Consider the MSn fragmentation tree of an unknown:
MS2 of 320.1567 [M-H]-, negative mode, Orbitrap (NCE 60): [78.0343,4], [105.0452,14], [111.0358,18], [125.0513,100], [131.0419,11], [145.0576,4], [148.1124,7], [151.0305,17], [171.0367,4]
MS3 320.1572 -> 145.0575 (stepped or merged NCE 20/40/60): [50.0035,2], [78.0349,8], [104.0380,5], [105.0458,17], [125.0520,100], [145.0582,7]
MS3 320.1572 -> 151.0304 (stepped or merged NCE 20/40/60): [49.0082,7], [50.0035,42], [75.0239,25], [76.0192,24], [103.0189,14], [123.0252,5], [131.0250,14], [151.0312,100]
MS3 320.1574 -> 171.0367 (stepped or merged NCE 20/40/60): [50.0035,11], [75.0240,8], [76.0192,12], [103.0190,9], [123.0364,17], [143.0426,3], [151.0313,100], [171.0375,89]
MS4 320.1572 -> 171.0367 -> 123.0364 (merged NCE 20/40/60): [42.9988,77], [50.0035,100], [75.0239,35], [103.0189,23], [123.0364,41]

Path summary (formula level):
C17H20F2N3O- -(C11H13NO)-> C6H7F2N2-
{"formula": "C17H21F2N3O", "smiles": "CCC(C)c1ccc(NC(=O)Cn2nc(C(F)F)cc2C)cc1", "name": "N-(4-sec-butylphenyl)-2-[3-(difluoromethyl)-5-methyl-1H-pyrazol-1-yl]acetamide"}
